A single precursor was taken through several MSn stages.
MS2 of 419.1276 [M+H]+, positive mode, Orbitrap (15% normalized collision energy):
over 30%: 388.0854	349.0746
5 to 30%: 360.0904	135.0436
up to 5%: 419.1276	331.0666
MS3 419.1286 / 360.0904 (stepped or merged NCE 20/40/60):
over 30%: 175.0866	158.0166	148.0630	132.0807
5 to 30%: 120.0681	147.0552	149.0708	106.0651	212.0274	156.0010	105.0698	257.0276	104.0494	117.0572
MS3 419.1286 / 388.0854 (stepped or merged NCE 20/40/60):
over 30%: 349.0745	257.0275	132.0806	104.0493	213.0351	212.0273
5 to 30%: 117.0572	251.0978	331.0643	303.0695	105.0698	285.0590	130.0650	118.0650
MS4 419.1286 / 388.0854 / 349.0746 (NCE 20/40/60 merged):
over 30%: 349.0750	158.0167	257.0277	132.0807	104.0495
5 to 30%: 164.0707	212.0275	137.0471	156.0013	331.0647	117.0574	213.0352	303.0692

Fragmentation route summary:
C20H21ClFN4O3+, minus C2H5NO gives C18H16ClFN3O2+
C20H21ClFN4O3+, minus CH5N gives C19H16ClFN3O3+, minus C2HN gives C17H15ClFN2O3+
Formula	C20H20ClFN4O3
Smiles	CNC(=O)CNC(=O)c1cccc(NC2CCN(c3ccc(Cl)c(F)c3)C2=O)c1
